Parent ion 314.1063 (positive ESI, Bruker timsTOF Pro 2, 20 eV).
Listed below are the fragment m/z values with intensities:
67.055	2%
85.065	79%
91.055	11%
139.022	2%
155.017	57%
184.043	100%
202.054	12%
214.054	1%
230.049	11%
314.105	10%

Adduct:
[M+H]+
Best-fit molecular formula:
C14H19NO5S
Structure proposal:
Cc1ccc(S(=O)(=O)NCC(=O)OCC2CCOC2)cc1
